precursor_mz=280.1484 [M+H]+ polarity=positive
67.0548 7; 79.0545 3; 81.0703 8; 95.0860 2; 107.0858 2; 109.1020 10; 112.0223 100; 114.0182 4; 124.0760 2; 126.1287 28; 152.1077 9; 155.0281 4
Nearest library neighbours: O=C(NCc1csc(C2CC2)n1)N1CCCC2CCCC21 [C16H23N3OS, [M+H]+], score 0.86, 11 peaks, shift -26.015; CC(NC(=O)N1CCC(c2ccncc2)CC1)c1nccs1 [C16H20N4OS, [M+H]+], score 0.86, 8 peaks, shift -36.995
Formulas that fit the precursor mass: C14H21N3OS (+2.1 ppm), C11H19F6N (-3.7 ppm), C13H26ClNOS (-4.4 ppm), C10H21N3O6 (-6.8 ppm), C11H25N3OS2 (-10.0 ppm); 17 CHNOPSFCl formulas within 10 ppm
Elemental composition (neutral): C14H21N3OS
Suggested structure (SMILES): CC(NC(=O)N1CCC2(CCC2)CC1)c1nccs1
MS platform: Bruker timsTOF Pro 2
CE: 40 eV
CCS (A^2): 166.9
